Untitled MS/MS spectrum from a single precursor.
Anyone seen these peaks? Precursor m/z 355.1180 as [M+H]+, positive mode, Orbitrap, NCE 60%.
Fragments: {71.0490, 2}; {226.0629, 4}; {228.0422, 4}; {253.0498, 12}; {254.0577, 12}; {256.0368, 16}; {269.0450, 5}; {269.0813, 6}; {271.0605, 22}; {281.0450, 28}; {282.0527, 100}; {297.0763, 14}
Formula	C20H18O6
Groups	phenol; methoxy; benzene ring
Name	Chaetoxanthone B
Smiles	c12c(OC)cccc1oc1cc3c(c(O)c1c2=O)C1CCCC(C)(O3)O1
